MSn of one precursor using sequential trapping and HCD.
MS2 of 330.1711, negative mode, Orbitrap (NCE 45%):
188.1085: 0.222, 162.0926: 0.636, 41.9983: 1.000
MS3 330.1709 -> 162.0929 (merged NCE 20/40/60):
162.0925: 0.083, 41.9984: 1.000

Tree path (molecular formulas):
C19H24NO4- -(C9H12O3)-> C10H12NO-
1. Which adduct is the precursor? [M-H]-
2. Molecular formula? C19H25NO4
3. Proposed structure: CC(C)c1ccccc1C(=O)NC1CCOC2(C1)CC(C(=O)O)C2
